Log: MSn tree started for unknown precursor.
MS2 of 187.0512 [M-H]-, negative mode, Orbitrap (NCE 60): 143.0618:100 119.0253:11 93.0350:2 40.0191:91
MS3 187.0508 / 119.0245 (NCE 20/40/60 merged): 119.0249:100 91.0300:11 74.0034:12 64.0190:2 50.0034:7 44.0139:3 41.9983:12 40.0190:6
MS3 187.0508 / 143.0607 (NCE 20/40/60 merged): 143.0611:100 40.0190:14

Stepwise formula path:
C10H7N2O2-, minus CO2 gives C9H7N2-
Predicted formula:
C10H8N2O2
What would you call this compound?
2-phenyl-1H-imidazole-4-carboxylic acid
Molecular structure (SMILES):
O=C(O)c1cnc(-c2ccccc2)[nH]1
